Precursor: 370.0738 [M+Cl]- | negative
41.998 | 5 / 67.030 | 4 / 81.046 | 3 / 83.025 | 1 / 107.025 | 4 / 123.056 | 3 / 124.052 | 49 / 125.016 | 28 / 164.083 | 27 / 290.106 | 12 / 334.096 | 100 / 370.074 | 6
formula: C16H18ClN3O3
fragments: 334.096 C16H17ClN3O3-, 125.016 C7H6Cl-, 124.052 C5H6N3O-
diagnostic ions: 41.998 = cyanate
smiles: CC(C)(Cc1ccccc1Cl)NC(=O)Cn1ccc(C(=O)O)n1
instrument: Orbitrap ID-X, MSn scans merged into one pseudo-MS2
collision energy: stepped or merged NCE 15/20/40/60
